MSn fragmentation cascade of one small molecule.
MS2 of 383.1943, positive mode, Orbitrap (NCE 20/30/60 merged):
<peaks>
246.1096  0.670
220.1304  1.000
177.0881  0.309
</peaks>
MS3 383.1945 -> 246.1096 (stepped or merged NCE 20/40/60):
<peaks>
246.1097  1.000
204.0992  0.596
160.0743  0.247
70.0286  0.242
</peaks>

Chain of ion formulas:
C18H23N8O2+ -(C8H11NO)-> C10H12N7O+
ADDUCT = [M+H]+
FORMULA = C18H22N8O2
SMILES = CCOc1ccc(NC(=O)N2CCN(c3ncnc4c3nnn4C)CC2)cc1
